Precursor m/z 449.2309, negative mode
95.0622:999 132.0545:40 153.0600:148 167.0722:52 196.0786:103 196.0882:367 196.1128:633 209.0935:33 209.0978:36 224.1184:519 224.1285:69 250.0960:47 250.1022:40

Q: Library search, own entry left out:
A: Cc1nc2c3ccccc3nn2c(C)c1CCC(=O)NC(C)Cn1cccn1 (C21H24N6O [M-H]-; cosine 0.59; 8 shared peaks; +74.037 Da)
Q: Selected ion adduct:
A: [M+HCOO]-
Q: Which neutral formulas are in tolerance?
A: C23H28N6O (+0.6 ppm), C19H33FN2O6 (+1.1 ppm), C17H35F3N2O3S (+1.6 ppm), C14H35Cl2FN8 (-4.6 ppm), C16H35ClF2N4O3 (-9.6 ppm); 64 CHNOPSFCl formulas within 10 ppm
Q: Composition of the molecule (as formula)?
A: C23H28N6O
Q: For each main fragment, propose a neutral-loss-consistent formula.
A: 224.1184 C14H14N3-, 196.0882 C12H10N3-, 95.0622 C5H7N2-
Q: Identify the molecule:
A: N-[3-(3,5-dimethyl-1H-pyrazol-1-yl)propyl]-3-{2,4-dimethylpyrimido[1,2-b]indazol-3-yl}propanamide
Q: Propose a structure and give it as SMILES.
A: C(CCNC(=O)CCc1c(C)nc2c3ccccc3nn2c1C)n1nc(C)cc1C
Q: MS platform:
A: Bruker timsTOF Pro 2
Q: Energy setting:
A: 60 eV
Q: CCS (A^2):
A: 216.7
